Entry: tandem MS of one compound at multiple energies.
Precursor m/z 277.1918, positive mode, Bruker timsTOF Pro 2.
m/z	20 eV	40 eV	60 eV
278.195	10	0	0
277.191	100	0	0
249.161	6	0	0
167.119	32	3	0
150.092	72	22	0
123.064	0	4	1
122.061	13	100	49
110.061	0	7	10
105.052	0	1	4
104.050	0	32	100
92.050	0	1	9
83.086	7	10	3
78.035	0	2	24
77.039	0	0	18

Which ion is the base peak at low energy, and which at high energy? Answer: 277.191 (C16H25N2O2+) and 104.050 (C7H6N+), respectively.
Q: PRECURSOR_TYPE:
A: [M+H]+
Q: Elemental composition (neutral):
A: C16H24N2O2
Q: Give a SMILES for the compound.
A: C=C(C)CC(C)C(=O)NCCc1cccc(OCC)n1
Q: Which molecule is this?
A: N-[2-(6-ethoxypyridin-2-yl)ethyl]-2,4-dimethylpent-4-enamide
